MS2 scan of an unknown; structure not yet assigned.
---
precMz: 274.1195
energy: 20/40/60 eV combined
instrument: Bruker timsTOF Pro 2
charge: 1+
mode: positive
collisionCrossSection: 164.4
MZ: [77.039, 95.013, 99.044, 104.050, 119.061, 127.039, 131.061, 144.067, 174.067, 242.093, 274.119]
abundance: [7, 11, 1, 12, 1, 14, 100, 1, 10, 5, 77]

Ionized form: [M+H]+
What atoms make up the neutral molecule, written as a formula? C14H15N3O3
Give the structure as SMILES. COC(=O)C1(C(=O)NCc2nc3ccccc3[nH]2)CC1
